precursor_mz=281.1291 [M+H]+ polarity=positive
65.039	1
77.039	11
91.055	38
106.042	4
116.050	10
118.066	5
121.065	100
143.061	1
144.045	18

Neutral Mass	280.1212
Formula	C17H16N2O2
Diagnostic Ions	91.055 = benzyl/tropylium, 77.039 = phenyl
Smiles	COc1cccc(CNC(=O)c2ccc3cc[nH]c3c2)c1
Instrument	Bruker timsTOF Pro 2
Collision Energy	40 eV
Ccs	169.2
